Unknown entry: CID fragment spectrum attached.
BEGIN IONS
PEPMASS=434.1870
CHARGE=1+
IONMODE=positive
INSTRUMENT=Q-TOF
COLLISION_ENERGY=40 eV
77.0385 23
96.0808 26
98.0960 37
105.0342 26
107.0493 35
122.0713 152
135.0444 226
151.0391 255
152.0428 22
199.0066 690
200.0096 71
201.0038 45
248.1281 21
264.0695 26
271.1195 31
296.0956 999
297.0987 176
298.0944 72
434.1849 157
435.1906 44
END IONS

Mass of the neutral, [M+H]+ basis: 434.1870 - 1.0073 = 433.1797 Da
Of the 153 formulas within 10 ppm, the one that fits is C20H27N5O4S (+3.1 ppm, RDBE 10).
Diagnostic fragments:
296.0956 C14H18NO4S+, loss of C6H10N4
271.1195 C14H15N4O2+, loss of C6H13NO2S
199.0066 C8H7O4S+, loss of C12H21N5
135.0444 C8H7O2+, loss of C12H21N5O2S; methylenedioxybenzyl or methoxybenzoyl
122.0713 C6H8N3+, loss of C14H20N2O4S
107.0493 C7H7O+, loss of C13H21N5O3S
98.0960 C6H12N+, loss of C14H16N4O4S
Portions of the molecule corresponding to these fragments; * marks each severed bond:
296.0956 *C(=O)c1ccc(OC)c(S(=O)(=O)N2CCCCC2C)c1
271.1195 *c1cc(C(=O)NCc2nnc3n2CCC3)ccc1OC
199.0066 *C(=O)c1ccc(OC)c(S(*)(=O)=O)c1
135.0444 *C(=O)c1ccc(OC)c(*)c1
Formula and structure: C20H27N5O4S; COc1ccc(C(=O)NCc2nnc3n2CCC3)cc1S(=O)(=O)N1CCCCC1C
